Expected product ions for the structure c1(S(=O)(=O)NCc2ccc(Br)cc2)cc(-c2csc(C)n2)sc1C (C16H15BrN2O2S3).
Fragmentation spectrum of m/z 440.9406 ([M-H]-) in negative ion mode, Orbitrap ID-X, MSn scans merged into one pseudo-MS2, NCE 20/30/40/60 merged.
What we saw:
63.962, 7 (O2S-); 64.970, 100 (HO2S-); 78.919, 10 (Br-); 120.004, 2; 152.984, 3; 194.010, 9 (C9H8NS2-); 245.922, 34 (C7H5BrNO2S-); 440.940, 17 (C16H14BrN2O2S3-)
